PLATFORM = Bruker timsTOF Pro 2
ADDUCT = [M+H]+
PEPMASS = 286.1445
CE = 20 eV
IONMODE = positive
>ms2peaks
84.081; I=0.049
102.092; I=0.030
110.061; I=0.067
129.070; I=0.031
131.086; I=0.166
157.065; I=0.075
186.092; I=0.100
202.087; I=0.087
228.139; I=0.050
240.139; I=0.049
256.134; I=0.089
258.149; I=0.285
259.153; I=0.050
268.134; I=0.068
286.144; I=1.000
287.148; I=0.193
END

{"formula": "C17H19NO3", "smiles": "C1(=O)N(CC2CCOC2)C(=O)CC12CCc1ccccc12", "name": "1'-[(oxolan-3-yl)methyl]-2,3-dihydrospiro[indene-1,3'-pyrrolidine]-2',5'-dione"}
